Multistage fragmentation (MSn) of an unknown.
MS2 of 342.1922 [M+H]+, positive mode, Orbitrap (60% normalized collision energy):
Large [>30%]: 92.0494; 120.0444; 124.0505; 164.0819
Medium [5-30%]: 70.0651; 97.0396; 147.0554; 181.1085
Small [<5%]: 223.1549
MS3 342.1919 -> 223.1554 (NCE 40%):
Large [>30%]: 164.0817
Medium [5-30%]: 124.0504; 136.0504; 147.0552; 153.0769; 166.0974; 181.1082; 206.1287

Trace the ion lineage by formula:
C18H24N5O2+ -(C7H5NO)-> C11H19N4O+
Q: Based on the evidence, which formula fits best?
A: C18H23N5O2
Q: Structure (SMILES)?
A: C(C(=O)NC1CCN(c2nccnc2OCCC)C1)c1cccnc1
Q: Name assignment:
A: N-[1-(3-PROPOXYPYRAZIN-2-YL)PYRROLIDIN-3-YL]-2-(PYRIDIN-3-YL)ACETAMIDE
